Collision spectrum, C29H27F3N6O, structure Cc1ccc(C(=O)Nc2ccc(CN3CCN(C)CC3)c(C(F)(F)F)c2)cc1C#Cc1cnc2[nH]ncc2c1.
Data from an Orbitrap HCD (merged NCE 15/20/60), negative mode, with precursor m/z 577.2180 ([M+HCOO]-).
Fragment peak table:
{"msms": {"160.020": 0.10, "180.026": 0.14, "199.024": 0.04, "200.032": 0.24, "220.050": 0.03, "231.079": 1.00, "232.087": [0.07, "C15H10N3-"], "234.066": 0.09, "263.069": [0.22, "C15H10F3O-"], "431.112": 0.11, "432.120": 0.30, "531.210": [0.91, "C29H26F3N6O-"]}}
